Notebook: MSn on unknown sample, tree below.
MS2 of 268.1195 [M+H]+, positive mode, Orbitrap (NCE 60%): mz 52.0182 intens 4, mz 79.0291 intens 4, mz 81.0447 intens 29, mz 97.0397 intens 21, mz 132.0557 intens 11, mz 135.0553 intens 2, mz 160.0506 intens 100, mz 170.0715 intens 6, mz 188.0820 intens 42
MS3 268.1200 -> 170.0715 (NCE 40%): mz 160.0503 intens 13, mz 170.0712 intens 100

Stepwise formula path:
C14H14N5O+ -(C4H6N2O)-> C10H8N3+
What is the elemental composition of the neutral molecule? C14H13N5O
Translate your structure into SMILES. CCn1c(NC(=O)c2cnccn2)nc2ccccc21
